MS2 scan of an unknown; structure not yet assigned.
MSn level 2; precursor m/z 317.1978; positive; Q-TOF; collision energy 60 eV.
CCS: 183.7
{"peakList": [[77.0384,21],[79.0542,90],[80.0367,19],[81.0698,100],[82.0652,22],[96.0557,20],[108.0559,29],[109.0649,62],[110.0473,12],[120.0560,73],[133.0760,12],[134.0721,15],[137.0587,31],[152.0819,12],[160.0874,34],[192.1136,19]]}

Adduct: [M+H]+
Formula: C17H24N4O2
Smiles: COC1CC(CNC(=O)C=C2CCCC2)N(c2ccncn2)C1
